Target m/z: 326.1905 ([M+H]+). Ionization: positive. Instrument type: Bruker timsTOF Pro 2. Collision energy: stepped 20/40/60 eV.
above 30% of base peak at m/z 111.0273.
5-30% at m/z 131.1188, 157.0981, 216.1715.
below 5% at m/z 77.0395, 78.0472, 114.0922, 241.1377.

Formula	C16H27N3O2S
Rdbe	5
Smiles	Cc1ccc(CN(C(=O)NCCC(=O)NC(C)C)C(C)C)s1
